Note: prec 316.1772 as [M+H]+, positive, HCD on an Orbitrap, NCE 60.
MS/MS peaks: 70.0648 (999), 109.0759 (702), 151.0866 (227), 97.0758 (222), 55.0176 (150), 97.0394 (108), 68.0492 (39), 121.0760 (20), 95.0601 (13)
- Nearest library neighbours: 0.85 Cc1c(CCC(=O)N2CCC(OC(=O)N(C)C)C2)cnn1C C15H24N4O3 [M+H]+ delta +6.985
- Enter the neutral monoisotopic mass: 315.1695
- Which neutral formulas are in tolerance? C16H21N5O2 (+1.3 ppm), C11H24F3N5S (-1.7 ppm), C10H27Cl2N7 (-1.8 ppm), C13H22FN5O3 (-2.4 ppm); 11 CHNOPSFCl formulas within 5 ppm
- Anyone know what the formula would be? C16H21N5O2
- Suggested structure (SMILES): c1(OC2CCN(C(=O)CCc3c(C)n[nH]c3C)C2)cccnn1
